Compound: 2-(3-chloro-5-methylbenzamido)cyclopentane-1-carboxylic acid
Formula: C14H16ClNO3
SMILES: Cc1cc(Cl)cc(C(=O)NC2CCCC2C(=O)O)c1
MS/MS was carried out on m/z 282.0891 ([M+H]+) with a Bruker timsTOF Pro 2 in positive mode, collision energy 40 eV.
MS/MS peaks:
strong (>30%): 95.0500 [C6H7O+] 125.0162 [C7H6Cl+] 153.0115 [C8H6ClO+]
medium (5-30%): 67.0544 [C5H7+]
weak (<5%): 89.0387 [C7H5+] 99.0007
